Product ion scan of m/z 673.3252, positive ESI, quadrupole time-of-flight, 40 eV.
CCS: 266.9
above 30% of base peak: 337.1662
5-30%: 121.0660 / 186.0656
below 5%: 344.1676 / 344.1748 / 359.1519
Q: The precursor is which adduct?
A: [2M+H]+
Q: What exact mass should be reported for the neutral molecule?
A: 336.1586
Q: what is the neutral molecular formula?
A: C19H20N4O2
Q: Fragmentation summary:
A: 337.1662 C19H21N4O2+; 186.0656 C10H8N3O+; 121.0660 C8H9O+
Q: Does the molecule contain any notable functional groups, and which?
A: amide; methoxy; benzene ring
Q: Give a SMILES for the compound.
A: COc1cccc(CN(C)C(=O)c2ccc(-c3ncn(C)n3)cc2)c1
